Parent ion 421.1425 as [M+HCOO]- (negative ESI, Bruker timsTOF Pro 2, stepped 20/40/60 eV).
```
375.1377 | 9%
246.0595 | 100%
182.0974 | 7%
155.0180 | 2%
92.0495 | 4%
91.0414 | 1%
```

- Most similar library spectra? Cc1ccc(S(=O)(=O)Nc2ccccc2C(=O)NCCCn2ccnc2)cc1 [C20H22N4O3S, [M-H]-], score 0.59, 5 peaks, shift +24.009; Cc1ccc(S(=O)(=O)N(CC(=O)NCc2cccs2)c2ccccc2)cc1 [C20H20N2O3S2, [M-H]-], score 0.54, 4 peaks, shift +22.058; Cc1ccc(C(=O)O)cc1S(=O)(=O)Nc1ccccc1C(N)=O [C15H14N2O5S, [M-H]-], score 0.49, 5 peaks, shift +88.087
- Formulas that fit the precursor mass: C19H24N2O4S (-3.7 ppm), C10H26FN6O4PS (-4.0 ppm), C13H26ClFN2O7 (+8.1 ppm); 112 CHNOPSFCl formulas within 10 ppm
- Provide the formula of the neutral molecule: C19H24N2O4S
- Elemental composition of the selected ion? C20H25N2O6S-
- Formula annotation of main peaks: 375.1377 C19H23N2O4S-; 246.0595 C13H12NO2S-; 92.0495 C6H6N-
- Neutral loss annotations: CH2O2 (formic acid from the adduct) to 375.1377
- Which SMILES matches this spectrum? Cc1ccc(S(=O)(=O)N(CCC(=O)NC(C)CO)c2ccccc2)cc1
